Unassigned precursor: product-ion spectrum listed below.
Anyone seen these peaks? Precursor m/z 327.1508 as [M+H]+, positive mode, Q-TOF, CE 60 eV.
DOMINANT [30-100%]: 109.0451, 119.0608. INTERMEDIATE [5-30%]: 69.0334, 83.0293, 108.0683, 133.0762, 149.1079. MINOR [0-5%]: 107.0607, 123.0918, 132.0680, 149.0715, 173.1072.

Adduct [M+H]+ -> M = 327.1508 - 1.0073 = 326.1435 Da
Of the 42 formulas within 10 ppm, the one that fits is C19H19FN2O2 (+1.4 ppm, RDBE 11).
With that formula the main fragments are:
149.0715 C8H9N2O+, loss of C11H11FO
133.0762 C8H9N2+, loss of C11H11FO2
132.0680 C8H8N2+, loss of C11H12FO2
119.0608 C7H7N2+, loss of C12H13FO2
109.0451 C7H6F+, loss of C12H14N2O2; fluorobenzyl
108.0683 C6H8N2+, loss of C13H12FO2
69.0334 C4H5O+, loss of C15H15FN2O
Bond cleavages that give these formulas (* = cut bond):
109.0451 *Cc1ccccc1F
69.0334 *C(=O)CC(*)C
Structure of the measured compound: 5-[2-(2-fluorophenyl)acetyl]-1,4-dimethyl-2,3,4,5-tetrahydro-1H-1,5-benzodiazepin-2-one, C19H19FN2O2, CC1CC(=O)N(C)c2ccccc2N1C(=O)Cc1ccccc1F.
